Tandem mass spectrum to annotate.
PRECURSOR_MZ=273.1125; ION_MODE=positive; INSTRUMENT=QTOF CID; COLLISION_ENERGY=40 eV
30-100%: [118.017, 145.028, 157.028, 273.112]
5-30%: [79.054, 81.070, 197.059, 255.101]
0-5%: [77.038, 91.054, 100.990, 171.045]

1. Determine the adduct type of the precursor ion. [M+H]+
2. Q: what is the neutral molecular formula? C11H17ClN4O2
3. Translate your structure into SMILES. Nc1ncnc(NCC(CO)C2CCOC2)c1Cl
4. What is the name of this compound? 3-[(6-amino-5-chloropyrimidin-4-yl)amino]-2-(oxolan-3-yl)propan-1-ol
